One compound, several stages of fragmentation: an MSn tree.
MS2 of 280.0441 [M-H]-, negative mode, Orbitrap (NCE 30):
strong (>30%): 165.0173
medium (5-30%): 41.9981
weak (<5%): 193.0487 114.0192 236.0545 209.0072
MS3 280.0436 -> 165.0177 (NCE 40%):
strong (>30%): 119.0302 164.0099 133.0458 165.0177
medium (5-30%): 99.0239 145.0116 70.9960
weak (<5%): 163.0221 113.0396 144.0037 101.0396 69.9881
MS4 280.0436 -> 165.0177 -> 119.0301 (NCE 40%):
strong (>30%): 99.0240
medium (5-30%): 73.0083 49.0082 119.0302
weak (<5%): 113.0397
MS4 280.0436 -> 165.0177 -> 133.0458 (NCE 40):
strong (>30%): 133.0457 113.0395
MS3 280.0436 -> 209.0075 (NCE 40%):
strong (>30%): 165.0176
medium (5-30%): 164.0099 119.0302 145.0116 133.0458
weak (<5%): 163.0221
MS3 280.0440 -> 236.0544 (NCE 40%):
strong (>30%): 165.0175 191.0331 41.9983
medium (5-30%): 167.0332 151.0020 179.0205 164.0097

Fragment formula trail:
C13H11FNO3S- -(C4H5NO3)-> C9H6FS- -(CH2S)-> C8H4F-
C13H11FNO3S- -(C4H5NO3)-> C9H6FS- -(S)-> C9H6F-
C13H11FNO3S- -(CO2)-> C12H11FNOS-
{"formula": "C13H12FNO3S", "smiles": "Cc1c(C(=O)NC(C)C(=O)O)sc2ccc(F)cc12"}
